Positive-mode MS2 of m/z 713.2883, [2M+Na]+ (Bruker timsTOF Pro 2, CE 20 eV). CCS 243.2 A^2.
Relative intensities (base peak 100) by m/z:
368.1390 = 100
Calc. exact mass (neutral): 345.1489. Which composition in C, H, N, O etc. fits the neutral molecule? C18H20FN3O3. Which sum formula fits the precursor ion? C36H40F2N6NaO6+.
